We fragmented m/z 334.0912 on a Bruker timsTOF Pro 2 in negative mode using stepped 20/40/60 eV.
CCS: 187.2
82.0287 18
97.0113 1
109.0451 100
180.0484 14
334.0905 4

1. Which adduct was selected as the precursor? [M-H]-
2. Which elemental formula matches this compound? C17H18FNO3S
3. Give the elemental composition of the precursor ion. C17H17FNO3S-
4. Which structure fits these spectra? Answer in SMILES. c1(CN2CCC(O)(Cc3ccc(F)cc3)C2)ccsc1C(=O)O
